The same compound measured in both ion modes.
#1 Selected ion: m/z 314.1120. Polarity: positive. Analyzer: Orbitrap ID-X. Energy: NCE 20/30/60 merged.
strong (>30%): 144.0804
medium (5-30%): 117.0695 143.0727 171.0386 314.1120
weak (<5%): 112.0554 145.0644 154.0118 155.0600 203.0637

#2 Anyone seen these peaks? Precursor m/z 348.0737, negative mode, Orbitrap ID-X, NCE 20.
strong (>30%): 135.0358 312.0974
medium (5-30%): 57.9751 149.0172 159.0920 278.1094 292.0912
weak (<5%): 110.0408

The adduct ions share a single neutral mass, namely 313.1047 from 314.1120 as [M+H]+; 313.1043 from 348.0737 as [M+Cl]-.
1. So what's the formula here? C17H16FN3S
2. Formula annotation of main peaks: from the [M+H]+ precursor, 203.0637 C11H11N2S+, 171.0386 C7H8FN2S+, 144.0804 C10H10N+, 143.0727 C10H9N+, 112.0554 C6H7FN+
3. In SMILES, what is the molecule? c1(NC(=S)NCCc2c[nH]c3ccccc23)ccccc1F
